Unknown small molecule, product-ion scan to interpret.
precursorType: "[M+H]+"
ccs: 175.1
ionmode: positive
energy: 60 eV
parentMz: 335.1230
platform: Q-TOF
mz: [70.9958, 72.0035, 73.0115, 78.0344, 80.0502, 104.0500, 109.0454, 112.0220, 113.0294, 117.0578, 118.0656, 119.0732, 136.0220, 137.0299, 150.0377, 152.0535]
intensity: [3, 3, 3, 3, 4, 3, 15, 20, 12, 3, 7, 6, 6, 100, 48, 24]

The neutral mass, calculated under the [M+H]+ assumption, is 335.1230 - 1.0073 = 334.1157 Da.
Of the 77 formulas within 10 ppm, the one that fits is C17H19FN2O2S (+1.8 ppm, RDBE 9).
Diagnostic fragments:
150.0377 C8H8NS+, loss of C9H12FNO2
137.0299 C7H7NS+, loss of C10H13FNO2
113.0294 C5H7NS+, loss of C12H13FNO2
112.0220 C5H6NS+, loss of C12H14FNO2
109.0454 C7H6F+, loss of C10H14N2O2S; fluorobenzyl
Record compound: N-[cyclopropyl(4-methyl-1,3-thiazol-2-yl)methyl]-2-(5-fluoro-2-methoxyphenyl)acetamide [C17H19FN2O2S] COc1ccc(F)cc1CC(=O)NC(c1nc(C)cs1)C1CC1
